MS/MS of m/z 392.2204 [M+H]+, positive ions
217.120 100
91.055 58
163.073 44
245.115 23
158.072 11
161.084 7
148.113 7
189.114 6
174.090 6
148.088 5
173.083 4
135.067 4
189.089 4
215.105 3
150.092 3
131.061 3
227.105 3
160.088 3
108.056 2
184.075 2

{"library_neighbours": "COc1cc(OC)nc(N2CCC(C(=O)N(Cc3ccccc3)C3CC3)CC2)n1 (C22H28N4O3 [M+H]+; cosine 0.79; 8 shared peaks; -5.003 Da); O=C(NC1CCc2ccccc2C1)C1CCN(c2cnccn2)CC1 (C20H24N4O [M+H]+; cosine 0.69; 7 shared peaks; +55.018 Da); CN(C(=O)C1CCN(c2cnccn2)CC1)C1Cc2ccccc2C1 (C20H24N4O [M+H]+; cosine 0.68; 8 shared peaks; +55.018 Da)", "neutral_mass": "391.2121", "formula": "C21H25N7O", "fragments": "245.115 C11H13N6O+; 217.120 C10H13N6+; 215.105 C10H11N6+; 189.089 C8H9N6+; 174.090 C11H12NO+; 163.073 C6H7N6+; 148.113 C10H14N+; 91.055 C7H7+", "rdbe": "13", "groups": "amide; benzene ring; piperidine; pyrimidine", "smiles": "Cn1nnc2c(N3CCC(C(=O)N(Cc4ccccc4)C4CC4)CC3)ncnc21", "instrument": "Bruker timsTOF Pro 2", "collision_energy": "40 eV", "ccs": "184.2"}
